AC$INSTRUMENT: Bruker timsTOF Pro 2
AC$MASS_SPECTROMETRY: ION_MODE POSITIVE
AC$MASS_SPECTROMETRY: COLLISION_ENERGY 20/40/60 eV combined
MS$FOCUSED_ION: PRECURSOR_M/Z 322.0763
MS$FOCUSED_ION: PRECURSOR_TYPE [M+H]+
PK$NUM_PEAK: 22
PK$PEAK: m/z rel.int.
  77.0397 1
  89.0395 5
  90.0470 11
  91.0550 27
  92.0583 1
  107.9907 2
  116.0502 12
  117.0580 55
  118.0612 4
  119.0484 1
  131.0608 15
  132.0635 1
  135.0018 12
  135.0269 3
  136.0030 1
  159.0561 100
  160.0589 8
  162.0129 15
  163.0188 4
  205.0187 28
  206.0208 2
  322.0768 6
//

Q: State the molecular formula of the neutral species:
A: C16H11N5OS
Q: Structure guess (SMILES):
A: c1cnc2ccc(Sc3nnc(-c4ccc(C)cc4)o3)nc2n1
Q: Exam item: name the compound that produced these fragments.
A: 2-(4-methylphenyl)-5-{pyrido[2,3-b]pyrazin-6-ylsulfanyl}-1,3,4-oxadiazole
